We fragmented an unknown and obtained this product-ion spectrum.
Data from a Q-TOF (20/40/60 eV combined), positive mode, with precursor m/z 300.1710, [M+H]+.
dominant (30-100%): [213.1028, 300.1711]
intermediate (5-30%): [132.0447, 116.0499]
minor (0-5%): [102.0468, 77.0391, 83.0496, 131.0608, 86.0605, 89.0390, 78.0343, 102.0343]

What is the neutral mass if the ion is [M+H]+? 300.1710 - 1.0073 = 299.1637 Da.
Only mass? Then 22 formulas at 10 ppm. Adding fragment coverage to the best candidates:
C8H23FN7O2P +0.8 ppm, 75%
C17H21N3O2 +1.2 ppm, 100%
C12H22ClN7 +4.0 ppm, 73%
C10H18FN9O +6.3 ppm, 100%
Candidate C17H21N3O2 preferred (+1.2 ppm, RDBE 9); candidates such as C10H18FN9O achieve the same coverage only with more heteroatom kinds.
Going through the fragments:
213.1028 C13H13N2O+, loss of morpholine (C4H9NO)
116.0499 C8H6N+, loss of C9H16N2O2
102.0468 C8H6+, loss of C9H16N3O2
83.0496 C5H7O+, loss of C12H15N3O
77.0391 C6H5+, loss of C11H17N3O2; phenyl
The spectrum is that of 4-({3-[5-(but-2-en-2-yl)-1,2,4-oxadiazol-3-yl]phenyl}methyl)morpholine, C17H21N3O2, SMILES CC=C(C)c1nc(-c2cccc(CN3CCOCC3)c2)no1.
